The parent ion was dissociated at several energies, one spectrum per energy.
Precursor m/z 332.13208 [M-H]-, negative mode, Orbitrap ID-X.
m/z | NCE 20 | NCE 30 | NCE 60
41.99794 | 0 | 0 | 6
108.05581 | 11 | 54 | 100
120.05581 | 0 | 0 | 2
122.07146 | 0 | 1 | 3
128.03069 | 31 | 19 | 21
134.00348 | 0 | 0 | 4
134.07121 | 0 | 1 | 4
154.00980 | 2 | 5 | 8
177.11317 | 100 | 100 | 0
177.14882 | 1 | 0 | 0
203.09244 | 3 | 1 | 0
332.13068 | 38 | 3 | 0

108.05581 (C5H6N3-) becomes the base peak at high energy, while 177.11317 (C9H13N4-) holds that role at low energy.
{"fragments": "177.11317 C9H13N4-; 128.03069 C6H4F2N-; 108.05581 C5H6N3-", "formula": "C16H17F2N5O", "smiles": "Cc1ccc(N2CCN(C(=O)Nc3cc(F)cc(F)c3)CC2)nn1"}
